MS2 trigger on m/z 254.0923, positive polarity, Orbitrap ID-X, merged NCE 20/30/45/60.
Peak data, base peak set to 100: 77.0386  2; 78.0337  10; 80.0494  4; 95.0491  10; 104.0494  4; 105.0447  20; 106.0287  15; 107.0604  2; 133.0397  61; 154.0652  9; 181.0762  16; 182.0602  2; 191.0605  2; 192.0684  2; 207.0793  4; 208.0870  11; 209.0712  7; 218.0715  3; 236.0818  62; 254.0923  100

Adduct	[M+H]+
Neutral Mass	253.0851
Precursor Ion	C14H12N3O2+
Fragments	236.0818 C14H10N3O+; 218.0715 C14H8N3+; 208.0870 C13H10N3+; 207.0793 C13H9N3+; 78.0337 C5H4N+
Neutral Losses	H2O (water) to 236.0818, H4O2 (two waters) to 218.0715, CH2O2 (formic acid (or H2O + CO)) to 208.0870
Diagnostic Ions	77.0386 = phenyl
Formula	C14H11N3O2
Rdbe	11
Groups	carboxylic acid, benzene ring, pyrazole
Smiles	O=C(O)c1c[nH]cc1-c1cnn(-c2ccccc2)c1
Name	4-(1-phenyl-1H-pyrazol-4-yl)-1H-pyrrole-3-carboxylic acid
